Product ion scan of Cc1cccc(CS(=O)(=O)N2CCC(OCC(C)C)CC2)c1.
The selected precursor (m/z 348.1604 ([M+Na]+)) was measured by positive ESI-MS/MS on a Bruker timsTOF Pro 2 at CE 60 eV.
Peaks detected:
{77.0395, 25} {105.0703, 100} {170.0387, 10} {179.0397, 14}
Ion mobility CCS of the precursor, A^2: 184.3
